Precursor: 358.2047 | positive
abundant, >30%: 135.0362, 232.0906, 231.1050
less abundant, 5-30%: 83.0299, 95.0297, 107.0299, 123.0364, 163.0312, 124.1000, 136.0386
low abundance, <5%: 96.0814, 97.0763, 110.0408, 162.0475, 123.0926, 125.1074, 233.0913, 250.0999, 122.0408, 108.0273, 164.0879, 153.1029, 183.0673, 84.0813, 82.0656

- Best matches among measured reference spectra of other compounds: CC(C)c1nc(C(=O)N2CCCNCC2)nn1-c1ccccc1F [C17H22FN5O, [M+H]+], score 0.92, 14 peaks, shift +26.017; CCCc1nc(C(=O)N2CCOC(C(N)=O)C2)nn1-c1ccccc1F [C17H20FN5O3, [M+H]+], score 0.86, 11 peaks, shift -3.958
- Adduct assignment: [M+H]+
- Elemental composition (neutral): C19H24FN5O
- Report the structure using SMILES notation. C12CCCN1CCN(C(=O)c1nc(CCC)n(-c3ccccc3F)n1)C2
- MS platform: Bruker timsTOF Pro 2
- Collision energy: 60 eV
- CCS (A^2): 188.5
